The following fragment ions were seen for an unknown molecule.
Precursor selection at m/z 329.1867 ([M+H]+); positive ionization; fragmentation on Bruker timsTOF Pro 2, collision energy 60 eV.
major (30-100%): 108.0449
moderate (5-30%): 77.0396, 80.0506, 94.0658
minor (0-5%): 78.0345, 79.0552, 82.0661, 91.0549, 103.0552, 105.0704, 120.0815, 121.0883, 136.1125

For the [M+H]+ case the neutral comes to 329.1867 - 1.0073 = 328.1794 Da.
Elemental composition C19H24N2O3 (+2.2 ppm, RDBE 9), picked from 37 formulas within 10 ppm.
Candidate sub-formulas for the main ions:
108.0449 C6H6NO+, loss of C13H19NO2
105.0704 C8H9+, loss of C11H16N2O3
94.0658 C6H8N+, loss of C13H17NO3
80.0506 C5H6N+, loss of C14H19NO3
77.0396 C6H5+, loss of C13H20N2O3; phenyl
Matched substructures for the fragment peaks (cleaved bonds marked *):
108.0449 *C(=O)c1cccn1C
80.0506 *c1cccn1C
77.0396 *c1ccccc1
Best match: Cn1cccc1C(=O)N1CC(COc2ccccc2)OC(C)(C)C1 [C19H24N2O3]
